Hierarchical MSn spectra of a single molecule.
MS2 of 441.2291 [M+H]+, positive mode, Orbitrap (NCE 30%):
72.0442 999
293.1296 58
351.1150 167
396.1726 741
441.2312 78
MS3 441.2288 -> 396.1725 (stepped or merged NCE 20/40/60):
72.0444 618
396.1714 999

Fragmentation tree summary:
C27H29N4O2+ -(C2H7N)-> C25H22N3O2+
Question: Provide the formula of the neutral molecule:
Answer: C27H28N4O2
Question: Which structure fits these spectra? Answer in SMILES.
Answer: CN(C)Cc1cccc(N=C(c2ccccc2)c2c(O)[nH]c3cc(C(=O)N(C)C)ccc23)c1
